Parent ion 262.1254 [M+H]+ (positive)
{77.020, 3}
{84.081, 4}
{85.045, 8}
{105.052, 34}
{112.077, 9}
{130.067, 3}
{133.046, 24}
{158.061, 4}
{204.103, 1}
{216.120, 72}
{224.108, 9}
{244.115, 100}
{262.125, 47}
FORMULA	C12H17F2NO3
FRAGMENTS	244.115 C12H16F2NO2+, 216.120 C11H16F2NO+, 105.052 C5H7F2+
SMILES	O=C(O)C1CCCN(C(=O)C2(C(F)F)CCC2)C1
NAME	1-[1-(difluoromethyl)cyclobutanecarbonyl]piperidine-3-carboxylic acid
INSTRUMENT	Bruker timsTOF Pro 2
COLLISION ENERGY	20 eV
CCS	149.9
